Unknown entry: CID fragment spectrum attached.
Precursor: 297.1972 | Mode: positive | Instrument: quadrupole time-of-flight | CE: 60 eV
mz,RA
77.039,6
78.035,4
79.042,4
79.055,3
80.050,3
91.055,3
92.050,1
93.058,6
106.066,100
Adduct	[M+H]+
Fragments	106.066 C7H8N+, 93.058 C6H7N+, 77.039 C6H5+
Diagnostic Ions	91.055 = benzyl/tropylium, 77.039 = phenyl
Formula	C19H24N2O
Smiles	CC(C)(CNC(=O)CCc1ccncc1)Cc1ccccc1
